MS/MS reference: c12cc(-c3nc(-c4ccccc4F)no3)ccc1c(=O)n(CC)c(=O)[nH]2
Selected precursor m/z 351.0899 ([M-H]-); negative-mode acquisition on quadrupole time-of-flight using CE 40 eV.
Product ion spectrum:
strong (>30%): 135.036 [C7H4FN2-] 159.021 186.031 188.059 [C10H8N2O2-] 202.025 214.062 237.046 280.051 323.057 [C16H8FN4O3-] 351.089 [C18H12FN4O3-]
medium (5-30%): 103.030 143.026 [C8H3N2O-] 230.057 251.049 260.047 278.061
